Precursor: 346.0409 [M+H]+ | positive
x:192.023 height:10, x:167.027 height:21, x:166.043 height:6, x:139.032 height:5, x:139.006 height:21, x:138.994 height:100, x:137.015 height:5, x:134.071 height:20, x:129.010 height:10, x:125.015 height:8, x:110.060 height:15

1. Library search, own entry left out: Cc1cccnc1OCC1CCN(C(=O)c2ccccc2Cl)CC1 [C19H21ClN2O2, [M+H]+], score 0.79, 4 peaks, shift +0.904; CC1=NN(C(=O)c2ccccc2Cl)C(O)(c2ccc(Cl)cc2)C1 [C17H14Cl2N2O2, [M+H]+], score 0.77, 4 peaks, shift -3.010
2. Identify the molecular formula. C16H12ClN3O2S
3. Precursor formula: C16H13ClN3O2S+
4. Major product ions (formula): 192.023 C8H6N3OS+, 166.043 C7H8N3S+, 138.994 C7H4ClO+, 137.015 C8H6Cl+, 134.071 C7H8N3+, 125.015 C7H6Cl+
5. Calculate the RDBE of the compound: 12
6. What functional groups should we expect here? ketone; thioether; benzene ring; pyridine; aryl chloride
7. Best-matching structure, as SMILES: Cc1ccn2c(=O)nc(SCC(=O)c3ccc(Cl)cc3)nc2c1
8. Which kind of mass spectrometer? Orbitrap ID-X
9. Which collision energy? NCE 60
